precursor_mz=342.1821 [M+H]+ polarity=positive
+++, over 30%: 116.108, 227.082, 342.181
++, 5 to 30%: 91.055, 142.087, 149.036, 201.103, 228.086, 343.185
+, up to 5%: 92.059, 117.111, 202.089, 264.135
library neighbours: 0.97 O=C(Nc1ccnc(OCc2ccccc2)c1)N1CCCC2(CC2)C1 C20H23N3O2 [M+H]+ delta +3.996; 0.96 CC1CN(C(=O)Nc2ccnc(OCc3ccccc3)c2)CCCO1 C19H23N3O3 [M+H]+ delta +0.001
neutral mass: 341.1739
formula: C19H23N3O3
fragments: 227.082 C13H11N2O2+, 116.108 C6H14NO+, 91.055 C7H7+
smiles: CC1CN(C(=O)Nc2ccnc(OCc3ccccc3)c2)CC1CO
instrument: Bruker timsTOF Pro 2
collision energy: 20 eV
